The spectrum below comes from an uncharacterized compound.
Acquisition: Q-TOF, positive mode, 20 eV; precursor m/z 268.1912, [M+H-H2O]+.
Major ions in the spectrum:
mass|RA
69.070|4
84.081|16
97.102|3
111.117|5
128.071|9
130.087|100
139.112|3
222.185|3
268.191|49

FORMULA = C15H27NO4
SMILES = CCCC(O)(CCC)CC(=O)N1CCCCC1C(=O)O
